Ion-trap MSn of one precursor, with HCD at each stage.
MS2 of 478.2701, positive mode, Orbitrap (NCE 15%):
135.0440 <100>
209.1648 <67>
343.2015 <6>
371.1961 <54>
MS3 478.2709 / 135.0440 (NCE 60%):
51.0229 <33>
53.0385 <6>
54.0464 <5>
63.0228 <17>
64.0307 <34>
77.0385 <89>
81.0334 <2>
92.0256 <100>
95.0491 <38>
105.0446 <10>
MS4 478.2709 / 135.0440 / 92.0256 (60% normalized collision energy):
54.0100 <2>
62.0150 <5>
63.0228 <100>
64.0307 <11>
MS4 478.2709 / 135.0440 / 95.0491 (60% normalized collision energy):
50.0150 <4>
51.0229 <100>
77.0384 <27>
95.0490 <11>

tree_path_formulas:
C28H36N3O4+, minus C20H29N3O2 gives C8H7O2+, minus C2H3O gives C6H4O+
C28H36N3O4+, minus C20H29N3O2 gives C8H7O2+, minus C2O gives C6H7O+
Which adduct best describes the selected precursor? [M+H]+. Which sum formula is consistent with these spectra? C28H35N3O4. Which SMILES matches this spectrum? COc1ccc(C(=O)N(C2CCCC2)C2(C(=O)NCc3ccccc3)CCN(C(C)=O)CC2)cc1. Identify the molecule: 1-ACETYL-N-BENZYL-4-(N-CYCLOPENTYL4-METHOXYBENZAMIDO)PIPERIDINE-4-CARBOXAMIDE.
